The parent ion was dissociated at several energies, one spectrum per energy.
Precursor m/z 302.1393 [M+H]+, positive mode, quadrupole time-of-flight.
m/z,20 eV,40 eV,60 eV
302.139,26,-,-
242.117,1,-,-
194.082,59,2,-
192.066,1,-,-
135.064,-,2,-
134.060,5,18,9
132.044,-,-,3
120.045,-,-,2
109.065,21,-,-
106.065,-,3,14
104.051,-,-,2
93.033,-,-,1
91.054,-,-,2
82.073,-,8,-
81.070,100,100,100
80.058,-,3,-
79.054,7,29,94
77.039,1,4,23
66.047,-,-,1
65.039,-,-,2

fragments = 194.082 C10H12NO3+, 134.060 C8H8NO+, 109.065 C7H9O+, 106.065 C7H8N+, 81.070 C6H9+, 79.054 C6H7+, 77.039 C6H5+
formula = C17H19NO4
smiles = COC(=O)C1CN(C(=O)C2CC=CCC2)c2ccccc2O1
